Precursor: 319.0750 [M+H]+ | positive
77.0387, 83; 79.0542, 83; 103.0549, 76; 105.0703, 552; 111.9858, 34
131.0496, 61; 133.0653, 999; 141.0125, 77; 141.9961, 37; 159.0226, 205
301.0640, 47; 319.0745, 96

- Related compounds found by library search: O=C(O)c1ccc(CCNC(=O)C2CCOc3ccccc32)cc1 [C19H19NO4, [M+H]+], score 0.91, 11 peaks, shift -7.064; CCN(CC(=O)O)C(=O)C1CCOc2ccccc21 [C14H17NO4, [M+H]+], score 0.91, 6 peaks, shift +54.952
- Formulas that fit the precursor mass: C15H14N2O4S (+0.9 ppm), C13H16F2N2OS2 (+1.6 ppm), C9H16F2N2O6S (-6.3 ppm), C12H16Cl2N4O2 (+8.5 ppm), C11H10N8O2S (+9.4 ppm); 79 CHNOPSFCl formulas within 10 ppm
- Which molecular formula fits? C15H14N2O4S
- Interpreted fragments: 159.0226 C5H7N2O2S+, 133.0653 C9H9O+, 105.0703 C8H9+
- Structural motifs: carboxylic acid, amide, benzene ring, thiazole
- Structure, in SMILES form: O=C(O)c1csc(CNC(=O)C2CCOc3ccccc32)n1
- Which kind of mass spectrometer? Bruker timsTOF Pro 2
- Energy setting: 20/40/60 eV combined
- Collision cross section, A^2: 171.9
